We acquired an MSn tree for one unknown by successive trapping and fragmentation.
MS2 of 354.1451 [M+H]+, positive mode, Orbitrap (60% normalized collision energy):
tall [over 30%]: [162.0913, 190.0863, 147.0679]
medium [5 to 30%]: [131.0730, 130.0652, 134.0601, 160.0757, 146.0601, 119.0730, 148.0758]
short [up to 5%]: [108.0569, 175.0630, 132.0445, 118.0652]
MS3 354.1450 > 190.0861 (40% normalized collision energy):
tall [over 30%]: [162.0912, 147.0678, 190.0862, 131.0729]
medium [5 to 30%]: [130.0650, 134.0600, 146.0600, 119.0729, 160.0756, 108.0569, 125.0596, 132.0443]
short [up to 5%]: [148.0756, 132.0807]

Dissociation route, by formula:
C19H20N3O4+ -(C8H8N2O2)-> C11H12NO2+
{"formula": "C19H19N3O4", "smiles": "c1(N2CC(NC(=O)c3cccc(C(N)=O)c3)CC2=O)cccc(OC)c1"}
